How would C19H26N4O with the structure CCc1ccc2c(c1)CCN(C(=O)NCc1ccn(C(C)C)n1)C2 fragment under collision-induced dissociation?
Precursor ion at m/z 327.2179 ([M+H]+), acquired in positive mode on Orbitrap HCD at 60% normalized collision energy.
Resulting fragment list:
-----
• 70.065 29
• 81.044 100
• 91.054 7
• 99.055 22
• 105.070 8
• 117.070 11
• 123.091 35
• 133.101 10
• 142.065 8
• 145.101 12
• 160.075 13
• 162.127 11
-----
